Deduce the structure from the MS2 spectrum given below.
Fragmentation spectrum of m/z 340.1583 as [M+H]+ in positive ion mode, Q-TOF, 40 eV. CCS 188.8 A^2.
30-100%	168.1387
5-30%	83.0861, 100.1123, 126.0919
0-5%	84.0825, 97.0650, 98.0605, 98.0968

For [M+H]+ the neutral molecule weighs 340.1583 - 1.0073 = 339.1510.
Only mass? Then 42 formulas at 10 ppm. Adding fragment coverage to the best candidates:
C17H25NO4S +1.8 ppm, 100%
C18H21N5S -2.2 ppm, 100%
C21H17N5 +7.7 ppm, 100%
Fragment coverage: C17H25NO4S equals C21H17N5. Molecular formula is C17H25NO4S (+1.8 ppm, RDBE 6).
Major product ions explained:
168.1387 C10H18NO+, loss of C7H8O3S
126.0919 C7H12NO+, loss of C10H14O3S
100.1123 C6H14N+, loss of C11H12O4S
83.0861 C6H11+, loss of C11H15NO4S
Here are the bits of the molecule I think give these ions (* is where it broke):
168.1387 *CCCC(=O)N1CCC(C)CC1
126.0919 *C(=O)N1CCC(C)CC1
100.1123 *N1CCC(C)CC1
83.0861 *CCC(C)CC*
The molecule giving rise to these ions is CC1CCN(C(=O)CCCOc2ccc(S(C)(=O)=O)cc2)CC1 (C17H25NO4S).
